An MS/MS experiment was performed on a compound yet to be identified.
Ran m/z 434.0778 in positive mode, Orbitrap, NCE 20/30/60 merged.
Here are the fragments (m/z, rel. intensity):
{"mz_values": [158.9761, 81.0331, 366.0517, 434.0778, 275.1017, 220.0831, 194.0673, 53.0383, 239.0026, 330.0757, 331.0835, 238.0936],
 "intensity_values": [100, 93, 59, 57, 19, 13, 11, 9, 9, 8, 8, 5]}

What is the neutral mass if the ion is [M+H]+? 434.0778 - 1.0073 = 433.0705 Da.
5 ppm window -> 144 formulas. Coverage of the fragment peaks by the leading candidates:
C10H12F5N9O3S +0.3 ppm, 100%
C18H17ClN5O4P -0.3 ppm, 100%
C19H17Cl2N5O3 -0.7 ppm, 100%
C17H13ClFN7O4 +0.8 ppm, 100%
Rather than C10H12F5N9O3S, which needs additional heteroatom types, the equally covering C19H17Cl2N5O3 is selected (-0.7 ppm, RDBE 13).
Explaining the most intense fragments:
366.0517 C15H14Cl2N5O2+, loss of C4H4O
275.1017 C12H13N5O3+, loss of C7H5Cl2
220.0831 C9H10N5O2+, loss of C10H8Cl2O
158.9761 C7H5Cl2+, loss of C12H13N5O3
81.0331 C5H5O+, loss of C14H13Cl2N5O2
For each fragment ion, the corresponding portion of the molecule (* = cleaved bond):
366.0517 *CNc1nc2c(c(=O)n(C)c(=O)n2C)n1Cc1ccc(Cl)cc1Cl
275.1017 *n1c(NCc2ccco2)nc2c1c(=O)n(C)c(=O)n2C
220.0831 *CNc1nc2c(c(=O)n(C)c(=O)n2C)n1C*
158.9761 *Cc1ccc(Cl)cc1Cl
What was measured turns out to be Cn1c(=O)c2c(nc(NCc3ccco3)n2Cc2ccc(Cl)cc2Cl)n(C)c1=O, i.e. C19H17Cl2N5O3.
